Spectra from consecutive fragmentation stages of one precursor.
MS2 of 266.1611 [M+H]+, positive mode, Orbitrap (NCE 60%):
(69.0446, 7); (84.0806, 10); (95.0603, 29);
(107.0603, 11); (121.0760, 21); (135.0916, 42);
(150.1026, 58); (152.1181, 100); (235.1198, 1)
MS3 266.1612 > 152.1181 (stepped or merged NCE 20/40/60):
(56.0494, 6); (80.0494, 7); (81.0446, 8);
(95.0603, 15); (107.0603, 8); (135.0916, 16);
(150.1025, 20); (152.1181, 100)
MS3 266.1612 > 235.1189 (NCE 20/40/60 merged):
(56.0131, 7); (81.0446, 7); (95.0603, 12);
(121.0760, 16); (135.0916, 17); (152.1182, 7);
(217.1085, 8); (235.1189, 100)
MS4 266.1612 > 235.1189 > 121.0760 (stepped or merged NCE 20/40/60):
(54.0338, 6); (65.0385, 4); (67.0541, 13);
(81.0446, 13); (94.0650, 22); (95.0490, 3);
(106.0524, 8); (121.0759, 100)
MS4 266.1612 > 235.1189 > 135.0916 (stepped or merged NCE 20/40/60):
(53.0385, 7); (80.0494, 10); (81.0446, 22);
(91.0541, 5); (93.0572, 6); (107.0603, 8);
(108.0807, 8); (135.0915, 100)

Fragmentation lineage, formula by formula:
C12H20N5O2+ -(C4H6N2O2)-> C8H14N3+
C12H20N5O2+ -(CH5N)-> C11H15N4O2+ -(C4H6N2O2)-> C7H9N2+
C12H20N5O2+ -(CH5N)-> C11H15N4O2+ -(C3H4N2O2)-> C8H11N2+
formula: C12H19N5O2
smiles: CNC(=O)NCC(=O)N1CCC(c2cnc[nH]2)CC1
